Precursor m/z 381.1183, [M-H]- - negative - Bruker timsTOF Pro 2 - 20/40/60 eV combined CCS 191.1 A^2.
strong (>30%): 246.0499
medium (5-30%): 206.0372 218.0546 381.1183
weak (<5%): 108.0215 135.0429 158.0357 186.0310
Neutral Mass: 382.1253
Precursor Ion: C17H16F3N4O3-
Formula: C17H17F3N4O3
Rdbe: 10
Groups: amide, lactam, methoxy, benzene ring, pyrazole, trifluoromethyl
Smiles: COc1ccccc1N1CC(C(=O)Nc2cnn(CC(F)(F)F)c2)CC1=O
Name: 1-(2-methoxyphenyl)-5-oxo-N-[1-(2,2,2-trifluoroethyl)-1H-pyrazol-4-yl]pyrrolidine-3-carboxamide
